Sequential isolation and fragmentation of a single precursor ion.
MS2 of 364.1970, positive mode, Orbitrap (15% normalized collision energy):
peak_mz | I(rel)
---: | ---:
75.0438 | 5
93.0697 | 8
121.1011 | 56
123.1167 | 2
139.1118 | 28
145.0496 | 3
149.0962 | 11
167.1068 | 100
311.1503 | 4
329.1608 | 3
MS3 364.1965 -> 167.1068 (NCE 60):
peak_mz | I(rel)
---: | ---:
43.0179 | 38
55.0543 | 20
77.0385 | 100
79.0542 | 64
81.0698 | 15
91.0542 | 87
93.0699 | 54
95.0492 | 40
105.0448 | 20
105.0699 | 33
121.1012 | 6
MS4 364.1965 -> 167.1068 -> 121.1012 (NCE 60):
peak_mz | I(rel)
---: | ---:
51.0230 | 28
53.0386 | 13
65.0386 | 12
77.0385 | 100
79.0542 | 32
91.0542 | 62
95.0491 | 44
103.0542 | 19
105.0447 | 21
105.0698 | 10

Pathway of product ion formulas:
C16H30NO8+ -(C6H15NO6)-> C10H15O2+ -(CH2O2)-> C9H13+
Precursor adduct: [M+NH4]+
Give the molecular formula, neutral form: C16H26O8
Class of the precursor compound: Prenol lipids / Terpene glycosides
Inferred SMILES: CC(=CCO)CCC=C(C)C(=O)OC1OC(CO)C(O)C(O)C1O
What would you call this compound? [(2S,3R,4S,5S,6R)-3,4,5-trihydroxy-6-(hydroxymethyl)oxan-2-yl] (2E,6E)-8-hydroxy-2,6-dimethylocta-2,6-dienoate
Occurrence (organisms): Radermachera sinica, Penstemon virens
